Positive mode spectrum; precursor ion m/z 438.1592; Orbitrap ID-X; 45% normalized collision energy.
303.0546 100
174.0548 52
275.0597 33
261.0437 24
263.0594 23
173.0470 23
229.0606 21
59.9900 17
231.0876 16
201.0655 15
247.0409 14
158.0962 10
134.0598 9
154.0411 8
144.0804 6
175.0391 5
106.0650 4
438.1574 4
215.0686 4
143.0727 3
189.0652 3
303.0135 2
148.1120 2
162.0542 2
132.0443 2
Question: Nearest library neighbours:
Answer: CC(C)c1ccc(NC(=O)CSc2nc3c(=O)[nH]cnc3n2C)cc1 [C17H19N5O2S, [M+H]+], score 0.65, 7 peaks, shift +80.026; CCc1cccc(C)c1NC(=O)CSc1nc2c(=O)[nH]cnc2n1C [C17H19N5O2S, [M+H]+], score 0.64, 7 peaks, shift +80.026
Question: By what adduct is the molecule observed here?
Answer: [M+H]+
Question: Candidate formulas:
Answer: C22H23N5O3S (-0.5 ppm), C18H27F3N3O2PS (+1.3 ppm), C17H27NO12 (-3.2 ppm), C14H22ClF2N9O3 (+3.9 ppm); 99 CHNOPSFCl formulas within 5 ppm
Question: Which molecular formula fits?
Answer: C22H23N5O3S
Question: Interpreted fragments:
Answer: 303.0546 C13H11N4O3S+, 275.0597 C12H11N4O2S+, 261.0437 C11H9N4O2S+
Question: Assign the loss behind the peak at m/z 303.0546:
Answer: C9H13N
Question: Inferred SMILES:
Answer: c1ccc(OC)c2oc(-c3nnc(SCC(=O)Nc4ccccc4C(C)C)n3N)cc12
